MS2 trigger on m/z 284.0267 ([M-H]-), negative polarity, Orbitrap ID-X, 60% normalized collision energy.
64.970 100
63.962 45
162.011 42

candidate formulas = C11H12ClN3O2S (+0.4 ppm), C10H14Cl2FNO3 (+1.8 ppm), C14H5F2N3O2 (-3.5 ppm), C8H10ClF2N3O4 (+4.2 ppm); 20 CHNOPSFCl formulas within 5 ppm
formula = C11H12ClN3O2S
fragments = 64.970 HO2S-, 63.962 O2S-
class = Organoheterocyclic compounds / Isoquinolines and derivatives
groups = primary amine; sulfonamide; benzene ring; pyridine; aryl chloride
smiles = NCCNS(=O)(=O)c1ccc(Cl)c2ccncc12
